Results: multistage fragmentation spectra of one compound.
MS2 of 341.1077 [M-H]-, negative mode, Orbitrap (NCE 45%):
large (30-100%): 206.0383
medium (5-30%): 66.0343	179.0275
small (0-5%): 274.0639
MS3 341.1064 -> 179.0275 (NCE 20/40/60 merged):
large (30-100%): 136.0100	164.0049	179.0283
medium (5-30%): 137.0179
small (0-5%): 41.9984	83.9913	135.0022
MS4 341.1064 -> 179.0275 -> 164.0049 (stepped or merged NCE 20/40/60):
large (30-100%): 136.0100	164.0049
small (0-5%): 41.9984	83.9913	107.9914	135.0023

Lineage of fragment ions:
C17H17N4O2S- -(C9H10N2O)-> C8H7N2OS- -(CH3)-> C7H4N2OS-
Write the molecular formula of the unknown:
C17H18N4O2S
Give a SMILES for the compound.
C(CC(=O)Nc1nc2ccc(NC(C)=O)cc2s1)Cn1cccc1
